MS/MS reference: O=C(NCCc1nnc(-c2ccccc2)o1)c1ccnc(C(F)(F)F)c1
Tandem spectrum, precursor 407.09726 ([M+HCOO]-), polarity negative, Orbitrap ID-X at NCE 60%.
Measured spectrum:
peak_mz,int %
41.99807,100
44.99772,6
89.03915,3
117.04533,26
146.02174,20
159.05574,14
189.02734,3
